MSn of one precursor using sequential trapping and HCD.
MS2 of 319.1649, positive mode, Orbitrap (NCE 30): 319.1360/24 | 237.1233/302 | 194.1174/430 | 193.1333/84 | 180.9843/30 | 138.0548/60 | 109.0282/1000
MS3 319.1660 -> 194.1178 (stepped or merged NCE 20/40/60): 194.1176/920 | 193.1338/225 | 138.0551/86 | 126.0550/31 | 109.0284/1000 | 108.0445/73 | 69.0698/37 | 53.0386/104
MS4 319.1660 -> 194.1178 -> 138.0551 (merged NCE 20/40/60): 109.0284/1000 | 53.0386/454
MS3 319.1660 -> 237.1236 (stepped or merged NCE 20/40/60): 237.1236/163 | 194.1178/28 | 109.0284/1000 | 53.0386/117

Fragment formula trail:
C17H23N2O4+ -(C6H7NO2)-> C11H16NO2+ -(C4H8)-> C7H8NO2+
C17H23N2O4+ -(C5H6O)-> C12H17N2O3+
{"adduct": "[M+H]+", "formula": "C17H22N2O4", "smiles": "Cc1ccc(C(=O)NCC(C)(C)CNC(=O)c2ccc(C)o2)o1"}
